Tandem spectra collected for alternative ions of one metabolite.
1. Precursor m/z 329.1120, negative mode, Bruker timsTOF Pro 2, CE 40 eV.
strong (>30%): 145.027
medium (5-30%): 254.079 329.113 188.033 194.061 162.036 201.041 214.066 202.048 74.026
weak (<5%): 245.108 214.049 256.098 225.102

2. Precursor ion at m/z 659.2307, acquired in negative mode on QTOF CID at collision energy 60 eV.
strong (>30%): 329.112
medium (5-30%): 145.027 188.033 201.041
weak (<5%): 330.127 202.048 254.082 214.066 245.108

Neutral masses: 330.1193 from 329.1120 as [M-H]-; 330.1190 from 659.2307 as [2M-H]-.
Formula	C15H17F3N2O3
Fragments	from the [M-H]- precursor, 254.079 C13H11F3NO-, 201.041 C9H6F3NO-, 188.033 C8H5F3NO-, 162.036 C9H5FNO-, 145.027 C7H4F3-
Name	2-({3-methyl-1-[3-(trifluoromethyl)benzoyl]pyrrolidin-3-yl}amino)acetic acid
Smiles	CC1(NCC(=O)O)CCN(C(=O)c2cccc(C(F)(F)F)c2)C1
